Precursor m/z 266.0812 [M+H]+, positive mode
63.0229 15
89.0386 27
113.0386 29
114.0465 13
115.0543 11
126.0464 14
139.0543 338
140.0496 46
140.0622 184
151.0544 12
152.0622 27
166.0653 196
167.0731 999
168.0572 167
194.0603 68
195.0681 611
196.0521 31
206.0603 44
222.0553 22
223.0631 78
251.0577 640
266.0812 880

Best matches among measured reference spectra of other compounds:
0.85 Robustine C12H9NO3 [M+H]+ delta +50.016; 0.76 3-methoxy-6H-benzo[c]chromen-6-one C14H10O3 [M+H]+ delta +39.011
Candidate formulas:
C16H11NO3 (+0.1 ppm), C8H12F5NO3 (+0.7 ppm), C8H13ClFN5O2 (-1.0 ppm), C9H17ClN3O2P (-2.9 ppm), C13H12FNO4 (-4.2 ppm); 13 CHNOPSFCl formulas within 5 ppm
Neutral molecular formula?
C16H11NO3
Best-matching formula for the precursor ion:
C16H12NO3+
Molecule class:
Alkaloids and derivatives / Aristolactams
What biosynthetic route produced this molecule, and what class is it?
Alkaloids > Tyrosine alkaloids
Can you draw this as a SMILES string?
COc1cc2c3c(cc4ccccc4c3c1O)NC2=O
What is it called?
Piperolactam A
Organisms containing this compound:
Piper longum, Houttuynia cordata and others
Instrument:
Orbitrap ID-X, MSn scans merged into one pseudo-MS2
Energy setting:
merged NCE 20/40/45/60
